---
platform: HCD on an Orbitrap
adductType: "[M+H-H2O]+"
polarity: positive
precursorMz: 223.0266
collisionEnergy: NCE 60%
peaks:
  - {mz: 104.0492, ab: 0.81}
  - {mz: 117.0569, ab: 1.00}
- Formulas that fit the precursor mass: C9H9N2O4P (-0.4 ppm), C10H9ClN2O3 (-1.2 ppm), C8H5FN4O4 (+1.7 ppm), C7H12O7S (-2.0 ppm), C8H13FO3S2 (+3.6 ppm); 9 CHNOPSFCl formulas within 5 ppm
- What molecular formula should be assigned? C10H9ClN2O3
- SMILES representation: c1(Cl)ccc(N2CCNC2=O)cc1C(=O)O
